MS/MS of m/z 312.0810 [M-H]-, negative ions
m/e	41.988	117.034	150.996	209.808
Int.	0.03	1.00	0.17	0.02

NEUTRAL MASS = 313.0885
FORMULA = C16H15N3O2S
FRAGMENTS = 150.996 C6H3N2OS-; 117.034 C8H5O-
SMILES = CN1CCc2nc(NC(=O)c3cc4ccccc4o3)sc2C1
INSTRUMENT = Bruker timsTOF Pro 2
COLLISION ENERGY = 60 eV
CCS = 233.9
